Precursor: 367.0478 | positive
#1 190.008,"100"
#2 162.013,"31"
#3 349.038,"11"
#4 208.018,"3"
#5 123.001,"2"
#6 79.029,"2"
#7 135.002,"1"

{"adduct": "[M+H]+", "neutral_mass": "366.0398", "candidate_formulas": "C11H15ClN4O6S (+1.2 ppm), C15H9F3N4O2S (+1.9 ppm), C14H14Cl2F6 (+7.8 ppm), C9H14ClF3N4O4S (+7.9 ppm), C10H20FO7PS2 (+9.1 ppm); 174 CHNOPSFCl formulas within 10 ppm", "formula": "C15H9F3N4O2S", "rdbe": "12", "smiles": "O=C(Nc1ccc(OC(F)(F)F)cc1)c1csc(-c2ncccn2)n1", "name": "2-(pyrimidin-2-yl)-N-[4-(trifluoromethoxy)phenyl]-1,3-thiazole-4-carboxamide", "instrument": "Bruker timsTOF Pro 2", "collision_energy": "40 eV", "ccs": "179.9"}
